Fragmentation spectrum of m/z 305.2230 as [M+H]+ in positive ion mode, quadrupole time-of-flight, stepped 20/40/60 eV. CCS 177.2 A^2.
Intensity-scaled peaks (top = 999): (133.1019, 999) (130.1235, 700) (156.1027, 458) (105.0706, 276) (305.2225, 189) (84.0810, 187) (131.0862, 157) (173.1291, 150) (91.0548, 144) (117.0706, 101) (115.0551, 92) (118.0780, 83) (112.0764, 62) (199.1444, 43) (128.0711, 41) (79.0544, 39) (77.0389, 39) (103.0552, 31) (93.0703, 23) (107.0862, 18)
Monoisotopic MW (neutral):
304.2151
Precursor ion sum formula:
C18H29N2O2+
MS2 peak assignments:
156.1027 C8H14NO2+; 133.1019 C10H13+; 130.1235 C7H16NO+; 105.0706 C8H9+; 84.0810 C5H10N+
Give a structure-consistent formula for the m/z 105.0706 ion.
C8H9+
Which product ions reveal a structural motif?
91.0548 = benzyl/tropylium
What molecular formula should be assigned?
C18H28N2O2
In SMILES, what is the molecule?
CCOCC1CCN(C(=O)NC(C)c2cc(C)ccc2C)C1
Compound:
N-[1-(2,5-dimethylphenyl)ethyl]-3-(ethoxymethyl)pyrrolidine-1-carboxamide
